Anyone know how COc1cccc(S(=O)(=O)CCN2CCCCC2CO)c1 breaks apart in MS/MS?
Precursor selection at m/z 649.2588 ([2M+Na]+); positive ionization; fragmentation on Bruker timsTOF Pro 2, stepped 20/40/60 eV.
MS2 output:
strong (>30%): 336.124 [C15H23NNaO4S+]
medium (5-30%): 221.021
weak (<5%): 138.088 [C6H13NNaO+] 142.121 [C8H16NO+]
Ion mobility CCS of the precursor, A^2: 246.3
